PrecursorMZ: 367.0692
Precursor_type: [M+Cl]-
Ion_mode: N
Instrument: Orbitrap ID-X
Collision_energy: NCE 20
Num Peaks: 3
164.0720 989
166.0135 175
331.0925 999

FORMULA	C17H17FN2O2S
SMILES	CCOC(=O)c1ccc(NC(=S)NCc2ccc(F)cc2)cc1
